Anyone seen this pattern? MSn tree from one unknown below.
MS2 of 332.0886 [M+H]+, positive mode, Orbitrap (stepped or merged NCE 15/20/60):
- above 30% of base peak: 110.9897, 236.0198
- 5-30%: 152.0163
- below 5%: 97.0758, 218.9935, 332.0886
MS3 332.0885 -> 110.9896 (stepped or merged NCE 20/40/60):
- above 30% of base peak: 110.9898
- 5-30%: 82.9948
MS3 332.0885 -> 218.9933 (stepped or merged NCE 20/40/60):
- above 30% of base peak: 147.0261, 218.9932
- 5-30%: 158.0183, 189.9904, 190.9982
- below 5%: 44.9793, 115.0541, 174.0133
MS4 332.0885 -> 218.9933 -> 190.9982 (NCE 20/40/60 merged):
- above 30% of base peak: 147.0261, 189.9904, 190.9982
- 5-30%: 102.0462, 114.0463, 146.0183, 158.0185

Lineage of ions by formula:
C16H18N3OS2+ -(C11H15N3S)-> C5H3OS+
C16H18N3OS2+ -(C5H11N3)-> C11H7OS2+ -(CO)-> C10H7S2+
formula	C16H17N3OS2
smiles	Cc1cc(C)n(C(CNC(=O)c2cccs2)c2cccs2)n1
